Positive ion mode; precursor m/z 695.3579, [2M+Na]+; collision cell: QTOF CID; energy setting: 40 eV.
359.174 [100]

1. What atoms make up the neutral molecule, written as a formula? C21H24N2O2
2. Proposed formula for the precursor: C42H48N4NaO4+
